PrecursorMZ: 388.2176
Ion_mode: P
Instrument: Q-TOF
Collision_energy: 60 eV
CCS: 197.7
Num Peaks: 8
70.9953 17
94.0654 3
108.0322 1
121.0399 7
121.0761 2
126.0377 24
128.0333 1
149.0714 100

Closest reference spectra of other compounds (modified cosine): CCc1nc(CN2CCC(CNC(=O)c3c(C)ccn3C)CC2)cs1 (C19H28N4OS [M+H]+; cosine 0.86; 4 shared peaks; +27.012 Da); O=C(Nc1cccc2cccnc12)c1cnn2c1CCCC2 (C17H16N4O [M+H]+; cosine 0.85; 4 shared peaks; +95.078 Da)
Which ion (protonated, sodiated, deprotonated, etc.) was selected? [M+H]+
Mass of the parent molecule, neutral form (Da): 387.2093
Which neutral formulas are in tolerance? C20H35ClNO2P (+2.4 ppm), C20H29N5OS (+2.7 ppm), C13H30FN5O7 (-6.7 ppm), C14H34ClN5O3S (+8.4 ppm), C20H32F2NO2P (-9.2 ppm); 54 CHNOPSFCl formulas within 10 ppm
Write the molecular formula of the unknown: C20H29N5OS
Fragment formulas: 149.0714 C8H9N2O+; 126.0377 C6H8NS+; 121.0399 C6H5N2O+
Connectivity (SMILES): CCc1nc(CN2CCC(CNC(=O)c3cnn4c3CCCC4)CC2)cs1
